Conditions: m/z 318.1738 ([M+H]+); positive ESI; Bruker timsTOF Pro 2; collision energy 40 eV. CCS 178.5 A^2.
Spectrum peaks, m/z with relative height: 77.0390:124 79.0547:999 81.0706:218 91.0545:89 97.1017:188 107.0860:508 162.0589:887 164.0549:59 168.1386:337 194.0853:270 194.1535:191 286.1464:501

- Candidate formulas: C13H21F2N5O2 (+0.6 ppm), C15H27NO4S (+1.4 ppm), C8H22ClF2N9 (+3.3 ppm), C12H26ClF2N3O2 (-5.2 ppm), C16H28FNS2 (+5.7 ppm); 22 CHNOPSFCl formulas within 10 ppm
- Formula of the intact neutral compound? C15H27NO4S
- Peak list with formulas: 286.1464 C14H24NO3S+; 194.1535 C12H20NO+; 194.0853 C7H16NO3S+; 168.1386 C10H18NO+; 162.0589 C6H12NO2S+; 107.0860 C8H11+; 81.0706 C6H9+; 79.0547 C6H7+
- Which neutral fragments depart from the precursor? CH4O (methanol) to 286.1464
- What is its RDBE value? 3
- Which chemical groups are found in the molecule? amide, sulfone, methoxy
- Structure, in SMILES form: COCCN(C(=O)CCC1CCCC1)C1CCS(=O)(=O)C1
